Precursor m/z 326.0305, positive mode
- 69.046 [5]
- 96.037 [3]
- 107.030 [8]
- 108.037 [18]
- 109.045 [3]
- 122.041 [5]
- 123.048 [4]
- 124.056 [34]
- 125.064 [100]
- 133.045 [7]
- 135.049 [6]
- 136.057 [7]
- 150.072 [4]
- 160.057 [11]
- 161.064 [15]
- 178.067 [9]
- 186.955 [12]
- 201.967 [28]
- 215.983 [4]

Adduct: [M+H]+. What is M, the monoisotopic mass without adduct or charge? 325.0226. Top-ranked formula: C13H13BrFN3O. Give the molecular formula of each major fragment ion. 201.967 C7H6BrFN+, 125.064 C7H8FN+, 124.056 C7H7FN+. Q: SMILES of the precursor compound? Cc1cc(F)c(Br)cc1NC(=O)CCn1cccn1. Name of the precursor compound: N-(5-bromo-4-fluoro-2-methylphenyl)-3-(1H-pyrazol-1-yl)propanamide. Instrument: Bruker timsTOF Pro 2. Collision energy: 60 eV. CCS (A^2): 166.6.
